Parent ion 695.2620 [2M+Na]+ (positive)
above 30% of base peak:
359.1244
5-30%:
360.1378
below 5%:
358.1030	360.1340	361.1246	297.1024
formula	C14H20N6O2S
instrument	Bruker timsTOF Pro 2
collision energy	20/40/60 eV combined
ccs	239.8
